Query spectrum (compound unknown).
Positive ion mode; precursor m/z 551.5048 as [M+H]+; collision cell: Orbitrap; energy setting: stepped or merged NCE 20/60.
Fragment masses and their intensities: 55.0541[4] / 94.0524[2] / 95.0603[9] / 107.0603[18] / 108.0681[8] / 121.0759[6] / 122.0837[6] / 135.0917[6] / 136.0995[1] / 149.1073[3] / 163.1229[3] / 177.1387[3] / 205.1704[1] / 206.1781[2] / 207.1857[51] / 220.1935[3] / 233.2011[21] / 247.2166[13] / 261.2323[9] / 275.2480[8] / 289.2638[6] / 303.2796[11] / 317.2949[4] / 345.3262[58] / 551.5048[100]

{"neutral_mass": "550.4974", "fragments": "345.3262 C23H41N2+; 247.2166 C16H27N2+; 233.2011 C15H25N2+; 207.1857 C13H23N2+; 107.0603 C6H7N2+", "formula": "C36H62N4", "class": "Hydropyridines", "name": "Octenidine", "smiles": "CCCCCCCCN=c1ccn(CCCCCCCCCCn2ccc(=NCCCCCCCC)cc2)cc1"}
